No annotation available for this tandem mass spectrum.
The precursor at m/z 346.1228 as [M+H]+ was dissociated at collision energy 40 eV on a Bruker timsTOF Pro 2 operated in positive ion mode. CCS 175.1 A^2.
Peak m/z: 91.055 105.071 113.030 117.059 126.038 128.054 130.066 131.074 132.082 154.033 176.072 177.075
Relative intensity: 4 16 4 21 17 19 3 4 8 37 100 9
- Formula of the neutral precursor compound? C17H19N3O3S
- Proposed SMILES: CCc1nc(C)c(C(=O)NCc2cccc(N3CCOC3=O)c2)s1
